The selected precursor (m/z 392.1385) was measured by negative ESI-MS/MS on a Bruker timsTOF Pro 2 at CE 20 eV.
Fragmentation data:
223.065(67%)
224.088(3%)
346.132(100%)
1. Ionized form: [M+HCOO]-
2. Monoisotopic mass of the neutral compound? 347.1401
3. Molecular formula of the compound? C18H22ClN3O2
4. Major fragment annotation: 346.132 C18H21ClN3O2-, 223.065 C11H12ClN2O-
5. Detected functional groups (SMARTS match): urea; benzene ring; aryl chloride
6. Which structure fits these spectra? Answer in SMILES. c1ccc(Cl)cc1C1(CNC(=O)NCCc2c(C)noc2C)CC1
